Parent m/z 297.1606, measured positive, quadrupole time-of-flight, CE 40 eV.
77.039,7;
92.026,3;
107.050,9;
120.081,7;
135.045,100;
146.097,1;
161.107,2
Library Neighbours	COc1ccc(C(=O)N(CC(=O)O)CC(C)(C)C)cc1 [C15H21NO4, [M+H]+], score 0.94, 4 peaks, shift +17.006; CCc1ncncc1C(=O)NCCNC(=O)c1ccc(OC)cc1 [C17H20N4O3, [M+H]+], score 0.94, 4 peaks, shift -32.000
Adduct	[M+H]+
Formula	C18H20N2O2
Fragments	135.045 C8H7O2+; 120.081 C8H10N+; 107.050 C7H7O+
Diagnostic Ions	135.045 = methylenedioxybenzyl or methoxybenzoyl, 77.039 = phenyl
Smiles	COc1ccc(C(=O)N2CCC(c3ccncc3)CC2)cc1
